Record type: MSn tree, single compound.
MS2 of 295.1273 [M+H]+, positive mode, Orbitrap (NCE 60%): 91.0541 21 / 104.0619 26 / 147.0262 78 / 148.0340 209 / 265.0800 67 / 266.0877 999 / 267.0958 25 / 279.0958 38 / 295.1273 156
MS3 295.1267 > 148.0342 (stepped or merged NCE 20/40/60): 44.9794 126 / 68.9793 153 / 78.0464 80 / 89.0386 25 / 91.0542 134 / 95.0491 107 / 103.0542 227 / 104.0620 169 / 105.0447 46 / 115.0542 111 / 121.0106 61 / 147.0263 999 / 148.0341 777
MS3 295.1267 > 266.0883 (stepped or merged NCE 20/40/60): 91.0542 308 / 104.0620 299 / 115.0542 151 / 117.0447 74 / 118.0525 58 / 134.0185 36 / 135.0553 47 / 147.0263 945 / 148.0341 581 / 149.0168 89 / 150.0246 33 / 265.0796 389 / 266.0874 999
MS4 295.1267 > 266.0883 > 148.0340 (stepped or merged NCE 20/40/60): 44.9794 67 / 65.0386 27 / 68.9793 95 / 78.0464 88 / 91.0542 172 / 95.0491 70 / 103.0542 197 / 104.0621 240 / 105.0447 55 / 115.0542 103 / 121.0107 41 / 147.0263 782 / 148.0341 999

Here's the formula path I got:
C18H19N2S+ -(C2H5)-> C16H14N2S+
{"formula": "C18H18N2S", "smiles": "CCCc1cc(-c2nc(-c3ccc(C)cc3)cs2)ccn1", "name": "Fatostatin"}
